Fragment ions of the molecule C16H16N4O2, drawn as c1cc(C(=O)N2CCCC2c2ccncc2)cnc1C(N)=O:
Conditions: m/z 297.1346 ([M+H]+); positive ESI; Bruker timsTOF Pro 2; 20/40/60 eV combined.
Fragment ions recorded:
# +++ (above 30% of base peak)
130.0657 [C9H8N+] 132.0815 [C9H10N+] 297.1351 [C16H17N4O2+]
# ++ (5-30%)
80.0497 [C5H6N+] 117.0575 [C8H7N+] 149.0349 [C7H5N2O2+] 175.0872 [C10H11N2O+] 252.1137 [C15H14N3O+]
CCS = 178.6
